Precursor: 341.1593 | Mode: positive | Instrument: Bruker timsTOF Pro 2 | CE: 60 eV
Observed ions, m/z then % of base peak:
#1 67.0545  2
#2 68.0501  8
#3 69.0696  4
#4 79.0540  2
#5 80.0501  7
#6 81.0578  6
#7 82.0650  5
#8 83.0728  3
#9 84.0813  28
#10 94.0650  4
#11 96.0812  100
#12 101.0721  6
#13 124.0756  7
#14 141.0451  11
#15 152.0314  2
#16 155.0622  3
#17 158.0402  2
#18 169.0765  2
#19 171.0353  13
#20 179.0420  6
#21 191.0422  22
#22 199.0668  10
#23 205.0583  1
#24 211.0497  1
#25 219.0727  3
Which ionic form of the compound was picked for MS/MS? [M+H]+. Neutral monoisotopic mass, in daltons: 340.1511. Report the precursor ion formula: C16H20F3N4O+. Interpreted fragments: 199.0668 C12H8FN2+, 179.0420 C9H5F2N2+, 171.0353 C10H4FN2+, 141.0451 C9H5N2+, 124.0756 C7H10NO+, 96.0812 C6H10N+, 84.0813 C5H10N+, 68.0501 C4H6N+. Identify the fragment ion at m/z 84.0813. C5H10N+. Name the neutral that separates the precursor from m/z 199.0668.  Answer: C4H12F2N2O. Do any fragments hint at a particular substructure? 84.0813 = tetrahydropyridinium (piperidine type). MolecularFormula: C16H19F3N4O. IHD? 8. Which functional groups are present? amide, tertiary amine, aniline nitrogen, nitrile, benzene ring, piperidine, trifluoromethyl. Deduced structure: CNC(=O)CN1CCC(Nc2cc(C#N)ccc2C(F)(F)F)CC1. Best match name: 2-(4-{[5-cyano-2-(trifluoromethyl)phenyl]amino}piperidin-1-yl)-N-methylacetamide.
